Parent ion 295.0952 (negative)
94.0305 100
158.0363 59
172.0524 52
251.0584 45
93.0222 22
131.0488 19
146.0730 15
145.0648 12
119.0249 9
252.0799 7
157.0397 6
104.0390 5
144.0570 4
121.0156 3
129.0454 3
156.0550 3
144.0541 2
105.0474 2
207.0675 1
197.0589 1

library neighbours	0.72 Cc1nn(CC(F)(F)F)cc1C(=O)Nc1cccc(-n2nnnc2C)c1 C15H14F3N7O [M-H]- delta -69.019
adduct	[M-H]-
candidate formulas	C11H21O7P (0.0 ppm), C14H12N6O2 (+1.0 ppm), C11H18F6S (-2.9 ppm), C8H14F2N6O4 (-6.7 ppm); 43 CHNOPSFCl formulas within 10 ppm
formula	C14H12N6O2
fragments	144.0570 C8H6N3-; 119.0249 C6H3N2O-; 94.0305 C5H4NO-
smiles	Cc1nnnn1-c1cccc(NC(=O)c2ccc(=O)[nH]c2)c1
instrument	Bruker timsTOF Pro 2
collision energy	40 eV
ccs	169.9
